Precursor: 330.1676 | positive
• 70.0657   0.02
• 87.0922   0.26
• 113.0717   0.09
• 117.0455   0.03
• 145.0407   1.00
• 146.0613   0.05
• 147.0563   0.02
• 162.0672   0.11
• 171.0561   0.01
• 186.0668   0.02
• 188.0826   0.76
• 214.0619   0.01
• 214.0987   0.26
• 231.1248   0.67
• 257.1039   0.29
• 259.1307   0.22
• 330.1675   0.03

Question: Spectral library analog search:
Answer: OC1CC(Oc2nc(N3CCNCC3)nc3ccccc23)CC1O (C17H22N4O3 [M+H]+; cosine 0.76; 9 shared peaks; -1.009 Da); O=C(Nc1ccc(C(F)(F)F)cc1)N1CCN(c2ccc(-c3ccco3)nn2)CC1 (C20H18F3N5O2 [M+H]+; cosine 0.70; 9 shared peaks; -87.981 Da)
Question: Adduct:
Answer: [M+H]+
Question: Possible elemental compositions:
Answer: C15H19N7O2 (+0.9 ppm), C11H24FN3O7 (+1.5 ppm), C10H22F3N7S (-1.9 ppm); 37 CHNOPSFCl formulas within 10 ppm
Question: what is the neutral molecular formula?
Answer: C15H19N7O2
Question: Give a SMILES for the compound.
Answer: CCNC(=O)N1CCN(C(=O)c2ccccc2-n2cnnn2)CC1
Question: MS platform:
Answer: Bruker timsTOF Pro 2
Question: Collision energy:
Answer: 20 eV
Question: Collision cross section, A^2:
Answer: 168.2
